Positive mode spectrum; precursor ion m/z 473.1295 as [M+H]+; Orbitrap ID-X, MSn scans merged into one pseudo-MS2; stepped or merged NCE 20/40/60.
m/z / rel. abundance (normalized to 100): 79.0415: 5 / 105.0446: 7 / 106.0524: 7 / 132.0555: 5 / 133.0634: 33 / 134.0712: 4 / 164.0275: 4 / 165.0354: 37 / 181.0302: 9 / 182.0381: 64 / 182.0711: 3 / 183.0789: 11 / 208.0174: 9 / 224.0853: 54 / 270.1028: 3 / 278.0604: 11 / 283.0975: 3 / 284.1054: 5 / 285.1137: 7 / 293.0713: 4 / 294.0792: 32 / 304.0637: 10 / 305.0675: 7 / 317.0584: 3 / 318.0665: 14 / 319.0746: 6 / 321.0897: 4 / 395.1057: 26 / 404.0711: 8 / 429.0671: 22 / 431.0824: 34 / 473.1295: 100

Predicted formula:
C27H22Cl2N4
Please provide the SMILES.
CC(C)N=c1cc2n(-c3ccc(Cl)cc3)c3ccccc3nc-2cc1Nc1ccc(Cl)cc1
Which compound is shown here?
clofazimine
